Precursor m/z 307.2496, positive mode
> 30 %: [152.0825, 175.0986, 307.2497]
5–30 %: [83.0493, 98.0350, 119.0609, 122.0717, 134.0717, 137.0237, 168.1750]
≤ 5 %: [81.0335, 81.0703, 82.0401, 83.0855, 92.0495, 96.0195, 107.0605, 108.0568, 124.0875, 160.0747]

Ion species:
[M+H]+
Predicted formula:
C17H30N4O
Give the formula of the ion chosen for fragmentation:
C17H31N4O+
Fragment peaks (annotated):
175.0986 C9H11N4+, 152.0825 C7H10N3O+, 122.0717 C6H8N3+
What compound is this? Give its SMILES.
CC(C)C1CCC(CNCC2CCOC2c2ncn[nH]2)CC1
Which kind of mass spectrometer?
Bruker timsTOF Pro 2
Energy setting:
stepped 20/40/60 eV
CCS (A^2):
181.2
